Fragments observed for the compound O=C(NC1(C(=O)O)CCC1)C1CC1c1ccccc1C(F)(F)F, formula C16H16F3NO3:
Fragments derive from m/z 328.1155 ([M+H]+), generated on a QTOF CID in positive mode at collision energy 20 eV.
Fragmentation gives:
70.0660=3 "C4H8N+"
193.0465=16
213.0534=100 "C13H9O3+"
282.1112=38 "C15H15F3NO+"
310.1056=3 "C16H15F3NO2+"
328.1159=4 "C16H17F3NO3+"
CCS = 166.3
